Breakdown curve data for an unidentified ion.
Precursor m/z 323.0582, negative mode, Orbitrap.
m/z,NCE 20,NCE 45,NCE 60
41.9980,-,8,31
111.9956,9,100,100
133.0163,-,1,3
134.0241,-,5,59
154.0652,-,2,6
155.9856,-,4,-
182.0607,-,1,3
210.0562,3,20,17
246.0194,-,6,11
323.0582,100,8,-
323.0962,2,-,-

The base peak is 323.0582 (C18H12ClN2O2-) when the collision energy is low and 111.9956 (C5H3ClN-) when it is high.
1. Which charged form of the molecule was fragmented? [M-H]-
2. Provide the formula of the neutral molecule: C18H13ClN2O2
3. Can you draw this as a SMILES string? O=C(Nc1ccc(Oc2ccccc2)cc1)c1ccnc(Cl)c1
4. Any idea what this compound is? 2-chloro-N-(4-phenoxyphenyl)isonicotinamide
